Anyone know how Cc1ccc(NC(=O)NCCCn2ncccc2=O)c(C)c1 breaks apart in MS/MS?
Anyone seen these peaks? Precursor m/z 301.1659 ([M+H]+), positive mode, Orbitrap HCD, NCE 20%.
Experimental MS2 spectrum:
180.0765 100 C8H10N3O2+
122.0960 60 C8H12N+
137.0706 36 C7H9N2O+
154.0972 7 C7H12N3O+
